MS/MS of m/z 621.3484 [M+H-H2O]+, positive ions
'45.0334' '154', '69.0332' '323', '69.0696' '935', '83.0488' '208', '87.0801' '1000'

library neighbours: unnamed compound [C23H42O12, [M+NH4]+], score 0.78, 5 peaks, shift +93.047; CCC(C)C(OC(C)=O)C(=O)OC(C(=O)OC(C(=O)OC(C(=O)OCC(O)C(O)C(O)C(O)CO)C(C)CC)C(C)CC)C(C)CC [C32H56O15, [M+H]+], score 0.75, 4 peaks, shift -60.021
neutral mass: 638.3514
formula: C30H54O14
fragments: 87.0801 C5H11O+; 83.0488 C5H7O+; 69.0696 C5H9+; 69.0332 C4H5O+; 45.0334 C2H5O+
class: Depsipeptides
smiles: C(C)C(C)C(OC(=O)C(OC(=O)C(OC(=O)C(O)C(C)CC)C(C)CC)C(C)CC)C(=O)OCC(O)C(O)C(O)C(O)CO
instrument: Orbitrap ID-X
collision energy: NCE 60
